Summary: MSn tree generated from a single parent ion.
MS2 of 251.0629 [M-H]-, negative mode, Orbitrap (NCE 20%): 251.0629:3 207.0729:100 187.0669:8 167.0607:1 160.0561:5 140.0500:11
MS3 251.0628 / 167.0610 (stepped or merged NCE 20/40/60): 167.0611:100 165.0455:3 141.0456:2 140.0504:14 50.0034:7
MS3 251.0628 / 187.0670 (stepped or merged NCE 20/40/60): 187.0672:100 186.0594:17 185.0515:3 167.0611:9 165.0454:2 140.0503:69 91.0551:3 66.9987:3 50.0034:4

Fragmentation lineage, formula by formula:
C12H9F2N2O2-, minus CH2F2O2 gives C11H7N2-
C12H9F2N2O2-, minus CHFO2 gives C11H8FN2-
1. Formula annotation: C12H10F2N2O2
2. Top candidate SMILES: Cc1ccccc1-n1ncc(C(=O)O)c1C(F)F
